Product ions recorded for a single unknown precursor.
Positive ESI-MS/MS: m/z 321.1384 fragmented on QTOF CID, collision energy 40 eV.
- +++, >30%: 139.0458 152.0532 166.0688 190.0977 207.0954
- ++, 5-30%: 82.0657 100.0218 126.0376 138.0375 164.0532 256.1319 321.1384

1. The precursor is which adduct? [M+H]+
2. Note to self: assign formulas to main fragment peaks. 190.0977 C10H12N3O+, 166.0688 C9H12NS+, 152.0532 C8H10NS+, 139.0458 C7H9NS+, 82.0657 C5H8N+
3. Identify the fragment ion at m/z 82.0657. C5H8N+
4. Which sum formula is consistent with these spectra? C15H20N4O2S
5. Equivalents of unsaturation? 8
6. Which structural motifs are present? phenol; methoxy; aniline nitrogen; piperidine; thiazole; pyrimidine
7. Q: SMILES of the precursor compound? C1CC(c2ncc(C)s2)CCN1c1cc(O)nc(COC)n1
